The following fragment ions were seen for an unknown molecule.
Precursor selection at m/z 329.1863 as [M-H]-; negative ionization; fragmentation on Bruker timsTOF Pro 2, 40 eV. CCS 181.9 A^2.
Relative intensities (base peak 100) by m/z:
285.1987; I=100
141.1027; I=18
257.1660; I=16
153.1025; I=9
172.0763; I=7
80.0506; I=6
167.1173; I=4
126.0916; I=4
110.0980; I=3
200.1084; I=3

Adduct [M-H]- -> M = 329.1863 + 1.0073 = 330.1936 Da
Of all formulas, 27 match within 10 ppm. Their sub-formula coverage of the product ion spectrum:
C13H27N6O2P +0.8 ppm, 94%
C19H26N2O3 -2.3 ppm, 100%
C16H27FN2O4 -5.8 ppm, 96%
We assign C19H26N2O3, which fits the MS/MS peaks best (-2.3 ppm; RDBE = 8).
Fragments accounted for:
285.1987 C18H25N2O-, loss of carbon dioxide (CO2)
257.1660 C16H21N2O-, loss of C3H4O2
172.0763 C11H10NO-, loss of C8H15NO2
167.1173 C9H15N2O-, loss of C10H10O2
153.1025 C8H13N2O-, loss of C11H12O2
141.1027 C7H13N2O-, loss of C12H12O2
126.0916 C7H12NO-, loss of C12H13NO2
80.0506 C5H6N-, loss of C14H19NO3
Assign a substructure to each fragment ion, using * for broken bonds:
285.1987 *c1ccccc1C1CCN(CC(=O)NCC2CCC2)CC1
126.0916 *CC(=O)NCC1CCC1
80.0506 *C1CCN(*)CC1
Pretty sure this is O=C(CN1CCC(c2ccccc2C(=O)O)CC1)NCC1CCC1 - formula checks out as C19H26N2O3.
